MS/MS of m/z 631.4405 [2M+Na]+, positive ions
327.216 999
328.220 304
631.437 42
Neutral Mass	304.2263
Formula	C17H28N4O
Instrument	Bruker timsTOF Pro 2
Collision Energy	20 eV
Ccs	252.5
